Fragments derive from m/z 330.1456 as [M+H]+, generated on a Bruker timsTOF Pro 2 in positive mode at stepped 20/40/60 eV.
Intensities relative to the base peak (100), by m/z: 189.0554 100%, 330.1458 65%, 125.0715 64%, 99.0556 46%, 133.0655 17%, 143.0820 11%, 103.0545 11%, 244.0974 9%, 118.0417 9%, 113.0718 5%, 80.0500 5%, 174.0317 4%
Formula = C17H19N3O4
Smiles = C(=O)(c1oc2c(OC)cccc2c1C)N1CC(N2CCNC2=O)C1
